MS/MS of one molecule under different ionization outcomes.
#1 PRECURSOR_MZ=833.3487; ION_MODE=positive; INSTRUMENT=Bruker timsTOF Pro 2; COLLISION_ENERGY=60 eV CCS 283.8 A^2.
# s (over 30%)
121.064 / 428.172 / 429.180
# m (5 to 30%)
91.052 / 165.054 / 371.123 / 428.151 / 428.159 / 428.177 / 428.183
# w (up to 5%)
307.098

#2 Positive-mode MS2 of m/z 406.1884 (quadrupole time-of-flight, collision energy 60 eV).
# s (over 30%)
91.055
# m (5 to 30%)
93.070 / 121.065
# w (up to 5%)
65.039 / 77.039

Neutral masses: 405.1797 from 833.3487 as [2M+Na]+, 405.1811 from 406.1884 as [M+H]+.
State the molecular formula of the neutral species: C22H23N5O3. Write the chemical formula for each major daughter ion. from the [2M+Na]+ precursor, 121.064 C8H9O+. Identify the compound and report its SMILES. CCCCn1c(=O)[nH]c(=O)c2c1nc(-c1ccccn1)n2Cc1ccccc1OC. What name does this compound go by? 3-butyl-7-[(2-methoxyphenyl)methyl]-8-(pyridin-2-yl)-2,3,6,7-tetrahydro-1H-purine-2,6-dione.
